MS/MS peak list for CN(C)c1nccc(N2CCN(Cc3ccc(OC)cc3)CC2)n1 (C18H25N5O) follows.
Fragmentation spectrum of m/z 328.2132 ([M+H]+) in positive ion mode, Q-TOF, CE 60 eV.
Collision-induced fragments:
165.115   12 (C8H13N4+);
151.098   12 (C7H11N4+);
123.079   13 (C8H11O+);
121.065   100 (C8H9O+);
108.056   12 (C5H6N3+);
91.055   17 (C7H7+);
78.047   11 (C6H6+);
77.039   15 (C6H5+)
CCS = 186.3
